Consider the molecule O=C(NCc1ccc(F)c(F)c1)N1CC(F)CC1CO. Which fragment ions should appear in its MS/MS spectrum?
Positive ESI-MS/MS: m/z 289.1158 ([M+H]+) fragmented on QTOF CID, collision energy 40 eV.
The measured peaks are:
strong (>30%): 102.072 120.083 127.036 82.066
medium (5-30%): 80.050 100.076
Collision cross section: 164.3
